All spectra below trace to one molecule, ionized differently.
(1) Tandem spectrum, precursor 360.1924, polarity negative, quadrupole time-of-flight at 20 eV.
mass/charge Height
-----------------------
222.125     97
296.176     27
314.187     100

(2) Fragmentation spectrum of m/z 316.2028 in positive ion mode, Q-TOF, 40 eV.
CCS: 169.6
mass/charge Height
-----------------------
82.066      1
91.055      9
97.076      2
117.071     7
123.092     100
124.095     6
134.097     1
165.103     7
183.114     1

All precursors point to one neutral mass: 315.1942 from 360.1924 as [M+HCOO]-, 315.1955 from 316.2028 as [M+H]+.
Q: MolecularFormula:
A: C18H25N3O2
Q: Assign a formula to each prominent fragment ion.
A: from the [M+H]+ precursor, 165.103 C9H13N2O+; 123.092 C7H11N2+; 117.071 C9H9+; 91.055 C7H7+
Q: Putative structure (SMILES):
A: Cc1n[nH]c(C)c1C(C)CC(=O)NCC(O)Cc1ccccc1
